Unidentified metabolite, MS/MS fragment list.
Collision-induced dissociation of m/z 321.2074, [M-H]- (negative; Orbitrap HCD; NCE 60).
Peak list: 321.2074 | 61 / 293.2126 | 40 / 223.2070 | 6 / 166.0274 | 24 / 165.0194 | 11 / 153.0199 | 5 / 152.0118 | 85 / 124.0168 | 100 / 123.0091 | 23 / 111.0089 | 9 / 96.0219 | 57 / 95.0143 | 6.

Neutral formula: C19H30O4. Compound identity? Rapanone. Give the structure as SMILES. C(CCCCCCCCCCCC)C1=C(O)C(=O)C=C(O)C1=O. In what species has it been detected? Embelia ribes, Ardisia guianensis, Ardisia crenata and others.
